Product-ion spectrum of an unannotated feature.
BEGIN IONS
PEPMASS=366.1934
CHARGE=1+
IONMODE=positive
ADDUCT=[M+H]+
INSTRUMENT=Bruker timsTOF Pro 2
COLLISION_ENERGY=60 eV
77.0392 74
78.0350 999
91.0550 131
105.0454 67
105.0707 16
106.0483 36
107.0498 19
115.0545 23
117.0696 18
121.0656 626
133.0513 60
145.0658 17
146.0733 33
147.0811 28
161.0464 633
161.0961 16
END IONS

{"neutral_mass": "365.1852", "precursor_ion": "C20H24N5O2+", "fragments": "161.0464 C7H5N4O+, 121.0656 C8H9O+, 91.0550 C7H7+, 78.0350 C5H4N+, 77.0392 C6H5+", "diagnostic_ions": "121.0656 = methoxybenzyl; 91.0550 = benzyl/tropylium; 77.0392 = phenyl", "formula": "C20H23N5O2", "rdbe": "12", "groups": "amide; methoxy; benzene ring; pyridine; piperidine", "smiles": "COc1ccc(CC2CCN(C(=O)c3ccnc4c3nnn4C)CC2)cc1"}
